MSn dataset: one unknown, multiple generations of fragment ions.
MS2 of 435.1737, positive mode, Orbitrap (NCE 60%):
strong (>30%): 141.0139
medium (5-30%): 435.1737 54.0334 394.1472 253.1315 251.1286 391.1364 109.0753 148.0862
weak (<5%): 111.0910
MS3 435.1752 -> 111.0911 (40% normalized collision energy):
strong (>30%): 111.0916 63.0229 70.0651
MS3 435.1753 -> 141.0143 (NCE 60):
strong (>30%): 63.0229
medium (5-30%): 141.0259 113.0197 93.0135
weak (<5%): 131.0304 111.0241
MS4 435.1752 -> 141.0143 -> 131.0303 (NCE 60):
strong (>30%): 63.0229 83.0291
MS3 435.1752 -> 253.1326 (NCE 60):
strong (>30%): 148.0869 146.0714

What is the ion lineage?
C23H21F2N6O+ -(C17H10F2N4O)-> C6H11N2+
C23H21F2N6O+ -(C16H18N6)-> C7H3F2O+
- Precursor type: [M+H]+
- What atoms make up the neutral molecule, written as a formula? C23H20F2N6O
- Translate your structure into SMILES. Fc1cccc(F)c1C(=O)Nc1ccc(Nc2ccc(-n3nc(C)c(C)c3C)nn2)cc1
